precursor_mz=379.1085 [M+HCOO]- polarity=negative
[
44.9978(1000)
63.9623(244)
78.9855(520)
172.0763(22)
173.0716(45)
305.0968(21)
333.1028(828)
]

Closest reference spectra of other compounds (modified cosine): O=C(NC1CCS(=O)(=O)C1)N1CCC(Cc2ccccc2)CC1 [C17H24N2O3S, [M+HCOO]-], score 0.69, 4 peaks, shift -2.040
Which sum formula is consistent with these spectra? C15H18N4O3S
What's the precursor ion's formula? C16H19N4O5S-
Functional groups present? amide; sulfone; benzene ring; pyrrolidine
2D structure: O=S(C)(=O)C1CCN(C(=O)Cn2cc(-c3ccccc3)nn2)C1
Which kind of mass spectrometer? Orbitrap ID-X
CE: merged NCE 15/20/60
